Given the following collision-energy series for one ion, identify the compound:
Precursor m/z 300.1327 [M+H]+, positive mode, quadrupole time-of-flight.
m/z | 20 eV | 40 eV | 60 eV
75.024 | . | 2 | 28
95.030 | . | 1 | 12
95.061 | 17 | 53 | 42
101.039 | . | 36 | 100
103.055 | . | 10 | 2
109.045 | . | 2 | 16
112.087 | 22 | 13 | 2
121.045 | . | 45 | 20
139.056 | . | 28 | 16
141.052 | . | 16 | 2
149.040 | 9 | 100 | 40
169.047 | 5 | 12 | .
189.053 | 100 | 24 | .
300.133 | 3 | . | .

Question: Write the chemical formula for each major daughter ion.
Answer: 189.053 C9H8F3O+, 169.047 C9H7F2O+, 149.040 C9H6FO+, 139.056 C8H8FO+, 121.045 C8H6F+, 112.087 C5H10N3+, 109.045 C7H6F+
Question: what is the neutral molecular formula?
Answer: C14H16F3N3O
Question: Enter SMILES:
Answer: CC(NCc1ccnn1C)c1ccc(F)cc1OC(F)F
